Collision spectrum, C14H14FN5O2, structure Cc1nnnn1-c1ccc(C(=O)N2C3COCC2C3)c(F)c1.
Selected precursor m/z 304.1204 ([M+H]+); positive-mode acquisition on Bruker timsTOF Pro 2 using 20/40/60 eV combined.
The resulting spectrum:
81.014 0.05, 82.029 0.03 C4H4NO+, 83.049 0.05 C5H7O+, 94.022 0.06 C6H3F+, 95.030 0.04 C6H4F+, 102.036 0.03, 108.025 0.25 C6H3FN+, 122.017 0.06, 122.041 0.15, 135.048 0.37, 149.051 0.42, 151.068 0.08, 156.055 0.05, 163.043 0.07 C7H4FN4+, 176.064 0.10, 177.046 1.00, 178.066 0.05 C10H9FNO+, 205.079 0.05, 261.103 0.39, 304.120 0.31 C14H15FN5O2+
CCS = 177.8
